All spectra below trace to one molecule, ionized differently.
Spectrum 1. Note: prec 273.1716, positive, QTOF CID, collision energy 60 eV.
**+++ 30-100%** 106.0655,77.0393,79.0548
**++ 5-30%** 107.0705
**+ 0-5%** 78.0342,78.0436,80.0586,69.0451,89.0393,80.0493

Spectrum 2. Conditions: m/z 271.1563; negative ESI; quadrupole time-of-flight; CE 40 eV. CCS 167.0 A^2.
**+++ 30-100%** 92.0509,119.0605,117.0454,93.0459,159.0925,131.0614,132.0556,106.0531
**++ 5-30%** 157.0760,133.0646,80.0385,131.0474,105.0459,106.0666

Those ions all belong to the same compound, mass 272.1643 from 273.1716 as [M+H]+; 272.1636 from 271.1563 as [M-H]-.
FORMULA: C15H20N4O
FRAGMENTS: from the [M-H]- precursor, 159.0925 C10H11N2-, 119.0605 C7H7N2-, 117.0454 C7H5N2-, 93.0459 C5H5N2-, 92.0509 C6H6N-
SMILES: COC1CC(c2ncc[nH]2)N(Cc2cncc(C)c2)C1
NAME: 3-{[(4R)-2-(1H-imidazol-2-yl)-4-methoxypyrrolidin-1-yl]methyl}-5-methylpyridine
